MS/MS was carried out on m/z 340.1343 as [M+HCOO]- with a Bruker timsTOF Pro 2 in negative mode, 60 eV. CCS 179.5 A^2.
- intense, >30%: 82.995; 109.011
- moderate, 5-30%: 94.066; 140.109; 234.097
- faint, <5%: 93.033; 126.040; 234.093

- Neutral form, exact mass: 295.1354
- Which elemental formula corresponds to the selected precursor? C15H22N3O4S-
- Assigned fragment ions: 140.109 C8H14NO-; 109.011 C6H5S-; 82.995 C4H3S-
- From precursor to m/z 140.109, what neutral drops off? C7H8N2O3S
- What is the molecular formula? C14H21N3O2S
- What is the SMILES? NC(=O)NC(CC(=O)NCC1CCCC1)c1cccs1
